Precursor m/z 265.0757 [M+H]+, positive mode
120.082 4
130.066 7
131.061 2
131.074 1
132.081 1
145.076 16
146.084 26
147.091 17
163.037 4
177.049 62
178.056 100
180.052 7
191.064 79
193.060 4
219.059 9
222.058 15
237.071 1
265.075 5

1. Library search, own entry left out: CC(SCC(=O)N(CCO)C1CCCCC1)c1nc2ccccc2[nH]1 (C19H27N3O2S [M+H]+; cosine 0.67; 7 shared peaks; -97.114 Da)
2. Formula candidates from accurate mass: C11H12N4O2S (+1.2 ppm), C9H14FN2O4P (+3.4 ppm), C16H9FN2O (-5.6 ppm), C5H15Cl2FN6O (+6.0 ppm); 30 CHNOPSFCl formulas within 10 ppm
3. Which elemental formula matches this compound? C11H12N4O2S
4. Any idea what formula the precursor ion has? C11H13N4O2S+
5. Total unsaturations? 8
6. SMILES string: Cc1ccc(C)c(-n2nnnc2SCC(=O)O)c1
7. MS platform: Bruker timsTOF Pro 2
8. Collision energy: 20 eV
9. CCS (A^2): 155.5
